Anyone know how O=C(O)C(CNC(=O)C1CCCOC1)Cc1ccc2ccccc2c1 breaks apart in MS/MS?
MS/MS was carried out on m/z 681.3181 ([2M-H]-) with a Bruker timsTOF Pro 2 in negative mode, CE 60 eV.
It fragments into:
dominant, >30% | 128.0712 [C6H10NO2-] 340.1564 [C20H22NO4-]
intermediate, 5-30% | 98.0617 [C5H8NO-] 228.1037 [C14H14NO2-]
minor, <5% | 155.0870 [C12H11-] 167.0868 [C13H11-] 184.1124 [C13H14N-] 199.0770 [C13H11O2-]
Collision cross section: 263.5
